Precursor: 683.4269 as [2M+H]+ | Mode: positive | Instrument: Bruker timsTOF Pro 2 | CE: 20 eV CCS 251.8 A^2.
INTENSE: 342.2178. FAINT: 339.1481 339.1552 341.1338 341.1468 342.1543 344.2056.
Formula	C20H27N3O2
Rdbe	9
